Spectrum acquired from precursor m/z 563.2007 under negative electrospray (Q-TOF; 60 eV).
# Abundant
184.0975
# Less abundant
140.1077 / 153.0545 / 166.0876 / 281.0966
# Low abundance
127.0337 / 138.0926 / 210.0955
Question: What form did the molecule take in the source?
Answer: [2M-H]-
Question: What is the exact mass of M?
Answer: 282.1038
Question: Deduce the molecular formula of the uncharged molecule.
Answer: C13H18N2O3S
Question: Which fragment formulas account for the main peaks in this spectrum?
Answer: 281.0966 C13H17N2O3S-; 184.0975 C9H14NO3-; 140.1077 C8H14NO-
Question: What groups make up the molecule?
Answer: carboxylic acid; amide; thiazole
Question: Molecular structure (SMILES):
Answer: CN(Cc1cscn1)C(=O)C1CCCC(C(=O)O)C1
